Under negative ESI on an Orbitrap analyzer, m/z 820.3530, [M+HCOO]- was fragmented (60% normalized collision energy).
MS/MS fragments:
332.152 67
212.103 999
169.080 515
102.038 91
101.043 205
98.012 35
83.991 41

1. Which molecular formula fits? C40H53N7O5S2
2. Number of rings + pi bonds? 18
3. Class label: Carboxylic acids and derivatives / Amino acids, peptides, and analogues
4. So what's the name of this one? Cobicistat
5. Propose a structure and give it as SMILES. CC(C)c1nc(CN(C)C(=O)NC(CCN2CCOCC2)C(=O)NC(CCC(Cc2ccccc2)NC(=O)OCc2cncs2)Cc2ccccc2)cs1
